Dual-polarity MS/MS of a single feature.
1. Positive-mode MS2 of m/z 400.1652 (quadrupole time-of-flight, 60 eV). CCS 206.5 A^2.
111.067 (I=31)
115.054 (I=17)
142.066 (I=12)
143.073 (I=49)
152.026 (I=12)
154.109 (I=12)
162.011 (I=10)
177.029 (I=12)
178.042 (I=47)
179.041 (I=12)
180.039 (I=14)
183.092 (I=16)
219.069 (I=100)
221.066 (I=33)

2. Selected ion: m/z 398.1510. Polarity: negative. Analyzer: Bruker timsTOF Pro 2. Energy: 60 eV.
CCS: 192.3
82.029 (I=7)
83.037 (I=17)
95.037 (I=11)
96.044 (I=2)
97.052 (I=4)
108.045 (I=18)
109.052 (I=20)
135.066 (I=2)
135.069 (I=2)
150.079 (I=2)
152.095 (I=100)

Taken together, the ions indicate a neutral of 399.1579 from 400.1652 as [M+H]+; 399.1583 from 398.1510 as [M-H]-.
- Empirical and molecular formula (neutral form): C19H22ClN7O
- Give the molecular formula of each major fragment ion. from the [M-H]- precursor, 152.095 C6H10N5-; 109.052 C4H5N4-; 108.045 C6H6NO-; 95.037 C3H3N4-; 83.037 C2H3N4-
- Inferred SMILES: Cc1nn(-c2ccc(Cl)cc2)c(C)c1CC(=O)N1CCN(c2nc[nH]n2)CC1
